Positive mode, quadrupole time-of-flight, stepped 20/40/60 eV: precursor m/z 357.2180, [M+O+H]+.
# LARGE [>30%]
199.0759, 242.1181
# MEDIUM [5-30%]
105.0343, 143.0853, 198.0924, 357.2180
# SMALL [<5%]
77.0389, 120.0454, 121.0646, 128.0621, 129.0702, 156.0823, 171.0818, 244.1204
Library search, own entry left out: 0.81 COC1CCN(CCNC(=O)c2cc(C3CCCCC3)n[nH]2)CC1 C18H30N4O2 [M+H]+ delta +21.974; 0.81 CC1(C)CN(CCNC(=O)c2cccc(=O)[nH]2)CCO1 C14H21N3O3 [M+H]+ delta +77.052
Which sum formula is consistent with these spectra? C21H28N2O2
What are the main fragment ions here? 242.1181 C15H16NO2+; 199.0759 C13H11O2+; 198.0924 C13H12NO+; 171.0818 C12H11O+; 143.0853 C11H11+; 129.0702 C10H9+; 105.0343 C7H5O+
Functional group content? amide; tertiary amine; benzene ring; piperidine; furan
Putative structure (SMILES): Cc1oc(-c2ccccc2)c(C(=O)NCCN2CCCCC2C)c1C
